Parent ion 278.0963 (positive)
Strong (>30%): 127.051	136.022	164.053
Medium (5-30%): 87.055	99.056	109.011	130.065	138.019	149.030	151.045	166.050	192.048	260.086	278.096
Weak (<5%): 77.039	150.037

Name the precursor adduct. [M+H]+. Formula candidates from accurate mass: C8H18F2NO5P (-0.2 ppm), C13H15N3O2S (+1.9 ppm), C12H17ClFNO3 (+3.3 ppm); 31 CHNOPSFCl formulas within 10 ppm. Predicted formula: C13H15N3O2S. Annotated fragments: 260.086 C13H14N3OS+, 192.048 C10H10NOS+, 164.053 C9H10NS+, 151.045 C8H9NS+, 136.022 C7H6NS+, 127.051 C5H7N2O2+, 109.011 C6H5S+, 87.055 C3H7N2O+. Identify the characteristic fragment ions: 77.039 = phenyl. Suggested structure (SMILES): c1ccc2c(c1)N(CC(=O)N1CCNC1=O)CCS2. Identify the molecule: 1-[2-(3,4-dihydro-2H-1,4-benzothiazin-4-yl)acetyl]imidazolidin-2-one. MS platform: Bruker timsTOF Pro 2. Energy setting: 20/40/60 eV combined. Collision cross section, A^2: 158.7.
